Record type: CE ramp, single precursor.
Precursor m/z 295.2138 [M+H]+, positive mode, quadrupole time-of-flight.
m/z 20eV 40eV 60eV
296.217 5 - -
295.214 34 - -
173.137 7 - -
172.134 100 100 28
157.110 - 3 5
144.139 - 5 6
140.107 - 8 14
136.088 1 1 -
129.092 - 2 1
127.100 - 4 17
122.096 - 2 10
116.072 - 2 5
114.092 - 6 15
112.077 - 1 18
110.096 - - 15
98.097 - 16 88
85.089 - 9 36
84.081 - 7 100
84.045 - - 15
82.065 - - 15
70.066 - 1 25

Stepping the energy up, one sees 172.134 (C9H18NO2+) lose its lead to 84.081 (C5H10N+).
Formula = C15H26N4O2
Smiles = COCC1CN(Cc2nnc(C3CC3)n2C)CC(C)(C)O1
Name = 4-[(5-cyclopropyl-4-methyl-4H-1,2,4-triazol-3-yl)methyl]-6-(methoxymethyl)-2,2-dimethylmorpholine
